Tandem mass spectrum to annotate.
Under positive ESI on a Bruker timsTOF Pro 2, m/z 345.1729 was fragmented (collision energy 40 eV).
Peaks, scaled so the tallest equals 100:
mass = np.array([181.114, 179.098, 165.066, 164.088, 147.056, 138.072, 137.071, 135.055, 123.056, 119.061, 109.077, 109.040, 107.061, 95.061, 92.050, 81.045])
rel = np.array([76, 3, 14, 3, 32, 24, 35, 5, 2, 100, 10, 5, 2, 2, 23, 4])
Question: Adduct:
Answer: [M+H]+
Question: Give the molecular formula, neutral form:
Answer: C18H21FN4O2
Question: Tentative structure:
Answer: O=C(c1c[nH]nc1C1CCOC1)N1CCN(c2ccc(F)cc2)CC1
